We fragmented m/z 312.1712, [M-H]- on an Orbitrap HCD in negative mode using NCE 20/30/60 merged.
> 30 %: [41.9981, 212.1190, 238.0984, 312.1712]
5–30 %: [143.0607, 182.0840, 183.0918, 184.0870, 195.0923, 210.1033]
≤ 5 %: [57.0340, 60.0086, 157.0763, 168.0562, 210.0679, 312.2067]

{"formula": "C18H23N3O2", "smiles": "CC(C)(C)OC(=O)N1CCCC1c1ncc(-c2ccccc2)[nH]1"}
